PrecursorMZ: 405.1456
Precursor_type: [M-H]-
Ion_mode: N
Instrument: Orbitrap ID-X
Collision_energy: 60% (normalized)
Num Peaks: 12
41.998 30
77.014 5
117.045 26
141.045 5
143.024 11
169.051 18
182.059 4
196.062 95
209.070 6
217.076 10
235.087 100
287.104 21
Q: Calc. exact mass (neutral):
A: 406.1542
Q: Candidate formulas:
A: C16H28ClN4O4P (-2.0 ppm), C24H18N6O (-3.3 ppm), C10H27ClN8O5S (+3.7 ppm); 80 CHNOPSFCl formulas within 5 ppm
Q: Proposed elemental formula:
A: C24H18N6O
Q: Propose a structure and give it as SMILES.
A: Cc1ccccc1C(=O)Nc1ccc(-c2ccc3nnc(-c4ccccn4)n3n2)cc1
